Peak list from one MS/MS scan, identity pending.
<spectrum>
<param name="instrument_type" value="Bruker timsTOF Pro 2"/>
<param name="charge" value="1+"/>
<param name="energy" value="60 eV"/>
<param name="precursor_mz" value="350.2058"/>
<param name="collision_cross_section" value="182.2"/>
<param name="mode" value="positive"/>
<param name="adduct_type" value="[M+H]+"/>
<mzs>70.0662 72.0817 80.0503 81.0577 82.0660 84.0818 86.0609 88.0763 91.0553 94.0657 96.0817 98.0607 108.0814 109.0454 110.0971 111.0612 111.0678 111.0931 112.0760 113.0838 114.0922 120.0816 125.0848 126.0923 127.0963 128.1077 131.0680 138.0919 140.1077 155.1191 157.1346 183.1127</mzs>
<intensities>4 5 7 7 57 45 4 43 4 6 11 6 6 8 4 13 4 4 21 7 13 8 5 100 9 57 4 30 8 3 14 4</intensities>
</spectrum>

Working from [M+H]+: M = 350.2058 - 1.0073 = 349.1985 Da.
formula_candidates=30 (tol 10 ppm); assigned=C16H26F3N3O2; error=+2.3 ppm; rdbe=4
Diagnostic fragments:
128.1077 C7H14NO+, loss of C9H13F3N2O
126.0923 C7H12NO+, loss of C9H15F3N2O
88.0763 C4H10NO+, loss of C12H17F3N2O
84.0818 C5H10N+, loss of C11H17F3N2O2; tetrahydropyridinium (piperidine type)
82.0660 C5H8N+, loss of C11H19F3N2O2
The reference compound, CN1CCOC2CCN(C(=O)NC(C3CCCC3)C(F)(F)F)CC21, has the formula C16H26F3N3O2.
